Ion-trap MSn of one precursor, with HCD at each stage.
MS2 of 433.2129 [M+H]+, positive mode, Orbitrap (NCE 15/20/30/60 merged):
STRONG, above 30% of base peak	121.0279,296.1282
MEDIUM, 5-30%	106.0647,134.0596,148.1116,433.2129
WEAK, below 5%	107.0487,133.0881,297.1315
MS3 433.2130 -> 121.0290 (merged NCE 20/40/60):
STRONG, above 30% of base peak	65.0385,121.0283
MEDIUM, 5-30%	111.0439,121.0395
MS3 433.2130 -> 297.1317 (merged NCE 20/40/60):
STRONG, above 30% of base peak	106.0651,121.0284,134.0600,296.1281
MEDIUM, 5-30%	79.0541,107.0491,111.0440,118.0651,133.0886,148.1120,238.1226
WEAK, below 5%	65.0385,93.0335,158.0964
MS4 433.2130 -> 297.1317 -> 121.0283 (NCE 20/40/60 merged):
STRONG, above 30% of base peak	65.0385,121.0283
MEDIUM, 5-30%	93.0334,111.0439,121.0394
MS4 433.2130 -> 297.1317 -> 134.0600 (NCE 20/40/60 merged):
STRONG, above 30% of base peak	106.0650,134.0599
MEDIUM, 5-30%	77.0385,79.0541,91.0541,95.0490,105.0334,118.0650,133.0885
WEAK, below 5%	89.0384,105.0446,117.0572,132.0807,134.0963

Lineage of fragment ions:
C26H29N2O4+ -(C19H24N2O2)-> C7H5O2+
Chemical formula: C26H28N2O4. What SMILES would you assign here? CCOc1ccccc1NC(=O)c1ccc(OCC(=O)Nc2ccccc2C(C)C)cc1.
